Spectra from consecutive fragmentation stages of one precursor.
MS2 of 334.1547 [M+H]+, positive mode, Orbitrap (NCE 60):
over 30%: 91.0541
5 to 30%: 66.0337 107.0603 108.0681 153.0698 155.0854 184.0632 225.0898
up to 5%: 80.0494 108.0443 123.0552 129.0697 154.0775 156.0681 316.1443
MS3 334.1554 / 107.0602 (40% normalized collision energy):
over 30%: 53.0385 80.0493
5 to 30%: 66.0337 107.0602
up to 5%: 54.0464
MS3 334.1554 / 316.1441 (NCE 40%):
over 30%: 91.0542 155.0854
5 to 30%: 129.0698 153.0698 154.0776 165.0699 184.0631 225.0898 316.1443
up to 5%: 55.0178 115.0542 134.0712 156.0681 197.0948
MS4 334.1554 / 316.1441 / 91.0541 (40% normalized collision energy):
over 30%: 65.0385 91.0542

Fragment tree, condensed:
C20H20N3O2+, minus C14H13NO2 gives C6H7N2+
C20H20N3O2+, minus H2O gives C20H18N3O+, minus C13H11N3O gives C7H7+
formula	C20H19N3O2
smiles	Cc1ncnc(C(=O)Nc2ccc(OCc3ccccc3)cc2)c1C
